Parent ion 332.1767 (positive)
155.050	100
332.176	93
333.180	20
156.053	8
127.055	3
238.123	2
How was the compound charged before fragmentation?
[M+H]+
Give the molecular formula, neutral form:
C21H21N3O
Proper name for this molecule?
N-[1-(naphthalene-1-carbonyl)piperidin-4-yl]pyridin-3-amine
Structure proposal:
O=C(c1cccc2ccccc12)N1CCC(Nc2cccnc2)CC1
Instrument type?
Bruker timsTOF Pro 2
Energy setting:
20 eV
Collision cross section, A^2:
184.9
